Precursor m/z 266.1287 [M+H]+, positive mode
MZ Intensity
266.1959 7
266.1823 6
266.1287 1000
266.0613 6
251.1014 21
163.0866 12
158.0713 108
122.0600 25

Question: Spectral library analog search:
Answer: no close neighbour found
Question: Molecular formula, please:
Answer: C16H15N3O
Question: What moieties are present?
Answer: methoxy, aniline nitrogen, benzene ring, pyrazole
Question: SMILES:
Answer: COc1ccc(Nc2ccn(-c3ccccc3)n2)cc1
Question: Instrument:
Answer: Orbitrap ID-X
Question: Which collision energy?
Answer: 20% (normalized)
